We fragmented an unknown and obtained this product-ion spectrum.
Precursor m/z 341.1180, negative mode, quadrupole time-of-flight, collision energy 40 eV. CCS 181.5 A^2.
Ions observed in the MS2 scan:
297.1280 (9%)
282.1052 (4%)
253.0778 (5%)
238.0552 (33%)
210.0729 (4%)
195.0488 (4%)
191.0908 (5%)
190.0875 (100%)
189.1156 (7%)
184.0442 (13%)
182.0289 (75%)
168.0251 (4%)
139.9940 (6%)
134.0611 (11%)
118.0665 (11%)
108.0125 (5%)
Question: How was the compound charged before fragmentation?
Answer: [M-H]-
Question: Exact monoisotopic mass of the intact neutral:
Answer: 342.1249
Question: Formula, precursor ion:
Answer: C15H21N2O5S-
Question: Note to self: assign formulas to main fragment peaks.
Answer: 297.1280 C14H21N2O3S-, 238.0552 C11H12NO3S-, 190.0875 C11H12NO2-, 184.0442 C8H10NO2S-, 182.0289 C8H8NO2S-, 139.9940 C6H4O2S-, 118.0665 C8H8N-, 108.0125 C2H6NO2S-
Question: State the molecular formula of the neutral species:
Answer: C15H22N2O5S
Question: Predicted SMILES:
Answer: CC(NC(=O)C(C)(C)C(=O)O)c1ccc(S(=O)(=O)N(C)C)cc1
Question: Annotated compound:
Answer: 2-({1-[4-(dimethylsulfamoyl)phenyl]ethyl}carbamoyl)-2,2-dimethylacetic acid
